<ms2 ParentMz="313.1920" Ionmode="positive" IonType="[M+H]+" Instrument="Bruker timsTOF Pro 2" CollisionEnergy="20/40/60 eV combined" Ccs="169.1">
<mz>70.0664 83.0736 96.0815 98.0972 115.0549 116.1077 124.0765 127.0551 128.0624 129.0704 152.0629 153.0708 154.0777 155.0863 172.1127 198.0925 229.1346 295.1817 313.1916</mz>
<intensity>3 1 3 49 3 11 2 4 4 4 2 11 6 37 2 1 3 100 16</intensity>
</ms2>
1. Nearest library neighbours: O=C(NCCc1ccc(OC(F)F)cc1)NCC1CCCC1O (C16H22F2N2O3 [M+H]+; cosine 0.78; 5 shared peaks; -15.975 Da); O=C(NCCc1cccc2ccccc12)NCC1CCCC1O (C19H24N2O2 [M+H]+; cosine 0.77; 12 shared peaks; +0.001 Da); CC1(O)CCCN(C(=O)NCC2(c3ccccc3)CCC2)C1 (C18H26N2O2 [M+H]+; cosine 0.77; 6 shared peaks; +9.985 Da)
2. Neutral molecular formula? C19H24N2O2
3. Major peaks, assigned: 295.1817 C19H23N2O+; 155.0863 C12H11+; 153.0708 C12H9+; 116.1077 C6H14NO+; 98.0972 C6H12N+
4. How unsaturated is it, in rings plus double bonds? 9
5. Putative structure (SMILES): CN(CC1(CO)CC1)C(=O)NCCc1cccc2ccccc12
6. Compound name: 3-{[1-(hydroxymethyl)cyclopropyl]methyl}-3-methyl-1-[2-(naphthalen-1-yl)ethyl]urea
